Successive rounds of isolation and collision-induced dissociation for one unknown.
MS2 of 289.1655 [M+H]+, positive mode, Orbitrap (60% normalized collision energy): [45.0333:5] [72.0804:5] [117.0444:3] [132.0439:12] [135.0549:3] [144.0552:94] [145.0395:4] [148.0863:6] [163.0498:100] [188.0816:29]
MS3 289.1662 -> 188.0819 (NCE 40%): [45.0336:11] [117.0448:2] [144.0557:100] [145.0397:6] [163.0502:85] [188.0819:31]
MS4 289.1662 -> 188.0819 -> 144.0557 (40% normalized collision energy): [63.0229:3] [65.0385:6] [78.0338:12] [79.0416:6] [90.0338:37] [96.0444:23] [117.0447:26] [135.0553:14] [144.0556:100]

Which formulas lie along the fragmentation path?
C15H21N4O2+ -(C5H11NO)-> C10H10N3O+ -(C2H4O)-> C8H6N3+
Determine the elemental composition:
C15H20N4O2
Annotated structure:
C1CN(CCNC(=O)c2cn3ccccc3n2)C(C)CO1
